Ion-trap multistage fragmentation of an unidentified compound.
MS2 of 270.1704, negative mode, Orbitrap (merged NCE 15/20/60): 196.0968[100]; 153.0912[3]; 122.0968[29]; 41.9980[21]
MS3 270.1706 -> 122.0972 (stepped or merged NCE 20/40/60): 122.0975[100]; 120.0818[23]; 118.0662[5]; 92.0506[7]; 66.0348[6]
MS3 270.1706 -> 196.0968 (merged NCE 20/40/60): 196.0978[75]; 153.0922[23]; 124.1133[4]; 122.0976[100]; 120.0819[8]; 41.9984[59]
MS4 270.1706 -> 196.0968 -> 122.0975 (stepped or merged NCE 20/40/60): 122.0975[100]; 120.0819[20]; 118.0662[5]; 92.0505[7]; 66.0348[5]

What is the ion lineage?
C14H24NO4- -(C6H12O4)-> C8H12N-
C14H24NO4- -(C4H10O)-> C10H14NO3- -(C2H2O3)-> C8H12N-
1. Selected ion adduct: [M-H]-
2. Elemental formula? C14H25NO4
3. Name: Boc-dl-cha-oh
4. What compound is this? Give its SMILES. CC(C)(C)OC(=O)NC(CC1CCCCC1)C(=O)O
